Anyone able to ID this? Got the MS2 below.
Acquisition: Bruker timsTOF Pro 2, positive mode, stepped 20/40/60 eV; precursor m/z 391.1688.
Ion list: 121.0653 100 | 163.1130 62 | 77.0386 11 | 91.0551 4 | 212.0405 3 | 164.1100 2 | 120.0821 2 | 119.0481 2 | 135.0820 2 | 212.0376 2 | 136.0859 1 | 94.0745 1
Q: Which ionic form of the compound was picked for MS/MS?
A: [M+H]+
Q: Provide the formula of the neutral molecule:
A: C20H26N2O4S
Q: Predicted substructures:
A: amide; sulfonamide; benzene ring
Q: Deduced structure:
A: C(CC)Oc1ccc(CNC(=O)c2cc(S(=O)(=O)NC)ccc2C)c(C)c1
